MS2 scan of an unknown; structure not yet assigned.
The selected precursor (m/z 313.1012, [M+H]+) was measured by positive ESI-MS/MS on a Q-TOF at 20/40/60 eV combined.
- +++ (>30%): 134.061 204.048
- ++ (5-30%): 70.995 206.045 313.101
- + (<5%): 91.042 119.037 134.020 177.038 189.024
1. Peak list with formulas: 204.048 C11H10NOS+
2. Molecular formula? C17H16N2O2S
3. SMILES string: c1(-c2nc(COc3ccc(C)cn3)cs2)ccc(OC)cc1
